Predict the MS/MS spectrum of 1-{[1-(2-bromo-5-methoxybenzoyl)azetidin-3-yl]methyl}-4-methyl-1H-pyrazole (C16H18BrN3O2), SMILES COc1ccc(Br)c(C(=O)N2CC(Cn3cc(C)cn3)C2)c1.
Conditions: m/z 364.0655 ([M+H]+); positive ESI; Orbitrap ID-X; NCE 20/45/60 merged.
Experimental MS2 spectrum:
m/z=78.0460, I=0.06 "C6H6+";
m/z=83.0600, I=0.03 "C4H7N2+";
m/z=95.0601, I=0.13 "C5H7N2+";
m/z=123.0914, I=0.04 "C7H11N2+";
m/z=124.0515, I=0.12;
m/z=135.0914, I=0.07 "C8H11N2+";
m/z=153.1020, I=0.32;
m/z=169.9359, I=0.04;
m/z=182.9548, I=0.03;
m/z=212.9545, I=0.68 "C8H6BrO2+";
m/z=282.0124, I=0.10 "C12H13BrNO2+";
m/z=364.0645, I=1.00 "C16H19BrN3O2+"
